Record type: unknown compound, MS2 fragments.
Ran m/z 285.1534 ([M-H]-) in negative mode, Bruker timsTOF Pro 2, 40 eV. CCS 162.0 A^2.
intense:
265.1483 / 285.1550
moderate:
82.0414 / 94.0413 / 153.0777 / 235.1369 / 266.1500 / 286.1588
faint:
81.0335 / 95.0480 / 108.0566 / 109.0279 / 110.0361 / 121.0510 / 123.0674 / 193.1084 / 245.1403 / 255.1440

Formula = C13H20F2N4O
Smiles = C1COCC(c2nc[nH]n2)N1CC1CCC(F)(F)CC1
